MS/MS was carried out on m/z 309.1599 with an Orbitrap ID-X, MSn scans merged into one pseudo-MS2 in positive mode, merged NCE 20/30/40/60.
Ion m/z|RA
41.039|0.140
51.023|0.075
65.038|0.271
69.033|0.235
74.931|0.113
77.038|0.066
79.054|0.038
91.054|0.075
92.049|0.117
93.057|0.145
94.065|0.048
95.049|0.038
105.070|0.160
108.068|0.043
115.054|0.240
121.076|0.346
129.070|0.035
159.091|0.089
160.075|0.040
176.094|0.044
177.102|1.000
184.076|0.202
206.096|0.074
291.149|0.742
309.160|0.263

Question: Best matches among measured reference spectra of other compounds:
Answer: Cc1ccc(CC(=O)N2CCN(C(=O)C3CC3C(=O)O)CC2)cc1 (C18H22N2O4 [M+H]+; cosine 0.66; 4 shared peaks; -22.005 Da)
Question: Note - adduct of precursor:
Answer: [M+H]+
Question: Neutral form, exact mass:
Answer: 308.1525
Question: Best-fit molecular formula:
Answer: C19H20N2O2
Question: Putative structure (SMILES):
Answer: O=C(CCc1ccccc1)Nc1cccc(N2CCCC2=O)c1
